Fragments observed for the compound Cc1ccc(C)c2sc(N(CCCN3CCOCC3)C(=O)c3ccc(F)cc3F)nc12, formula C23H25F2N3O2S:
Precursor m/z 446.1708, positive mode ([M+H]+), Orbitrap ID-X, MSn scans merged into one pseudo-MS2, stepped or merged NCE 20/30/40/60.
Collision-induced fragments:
56.0494 166 C3H6N+
63.0229 723
70.0650 78 C4H8N+
83.0291 61
100.0756 514 C5H10NO+
111.0240 52
113.0197 88 C6H3F2+
126.0912 45 C7H12NO+
128.1068 760 C7H14NO+
131.0302 151
141.0145 999 C7H3F2O+
141.0257 478
210.0498 136
245.0186 172
359.1021 504 C19H17F2N2OS+
446.1703 739 C23H26F2N3O2S+
